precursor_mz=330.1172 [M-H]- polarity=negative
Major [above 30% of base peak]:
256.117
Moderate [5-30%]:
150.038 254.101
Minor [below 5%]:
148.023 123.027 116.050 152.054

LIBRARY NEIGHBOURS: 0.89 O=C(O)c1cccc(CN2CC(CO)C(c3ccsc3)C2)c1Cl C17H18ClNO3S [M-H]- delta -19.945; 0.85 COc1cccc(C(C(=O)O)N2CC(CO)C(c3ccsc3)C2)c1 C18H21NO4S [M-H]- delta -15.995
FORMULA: C18H21NO3S
PRECURSOR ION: C18H20NO3S-
SMILES: Cc1ccccc1C(C(=O)O)N1CC(CO)C(c2ccsc2)C1
INSTRUMENT: Bruker timsTOF Pro 2
COLLISION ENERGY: stepped 20/40/60 eV
CCS: 179.8
